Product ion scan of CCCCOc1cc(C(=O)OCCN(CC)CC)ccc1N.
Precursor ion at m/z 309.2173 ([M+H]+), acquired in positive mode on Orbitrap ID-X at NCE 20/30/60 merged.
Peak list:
over 30%: 192.102; 100.112; 136.039 | 5 to 30%: 72.081; 309.217; 236.128; 44.049; 108.044; 80.049 | up to 5%: 180.066; 179.058
